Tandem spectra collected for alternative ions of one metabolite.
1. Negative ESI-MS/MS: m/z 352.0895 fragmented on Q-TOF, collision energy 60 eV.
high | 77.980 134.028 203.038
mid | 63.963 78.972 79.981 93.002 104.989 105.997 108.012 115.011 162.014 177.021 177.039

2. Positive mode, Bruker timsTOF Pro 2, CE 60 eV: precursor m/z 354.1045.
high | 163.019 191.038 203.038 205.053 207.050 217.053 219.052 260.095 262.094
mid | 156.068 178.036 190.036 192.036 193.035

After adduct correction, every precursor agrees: 353.0968 from 352.0895 as [M-H]-, 353.0972 from 354.1045 as [M+H]+.
FORMULA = C16H20ClN3O2S
FRAGMENTS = from the [M-H]- precursor, 203.038 C11H8ClN2-, 134.028 C4H8NO2S-, 93.002 C2H5O2S-, 79.981 H2NO2S-, 77.980 CH2O2S-
SMILES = CCS(=O)(=O)NC1CCN(c2ccnc3cc(Cl)ccc23)CC1
